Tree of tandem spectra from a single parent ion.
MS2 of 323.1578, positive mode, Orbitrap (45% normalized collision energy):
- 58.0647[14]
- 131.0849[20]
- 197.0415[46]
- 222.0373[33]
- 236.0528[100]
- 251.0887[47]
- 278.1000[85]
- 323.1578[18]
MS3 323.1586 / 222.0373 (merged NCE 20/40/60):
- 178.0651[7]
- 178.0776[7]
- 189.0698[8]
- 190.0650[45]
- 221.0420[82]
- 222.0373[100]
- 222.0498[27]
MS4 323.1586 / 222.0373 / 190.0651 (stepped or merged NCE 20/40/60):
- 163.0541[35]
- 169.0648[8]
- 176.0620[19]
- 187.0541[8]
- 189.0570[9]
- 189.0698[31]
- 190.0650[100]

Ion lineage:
C20H23N2S+, minus C6H15N gives C14H8NS+, minus S gives C14H8N+
Which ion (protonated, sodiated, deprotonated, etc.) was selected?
[M+H]+
Which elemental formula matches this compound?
C20H22N2S
Proposed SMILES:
c12ccccc1C(C#N)C(CCCN(C)C)c1ccccc1S2
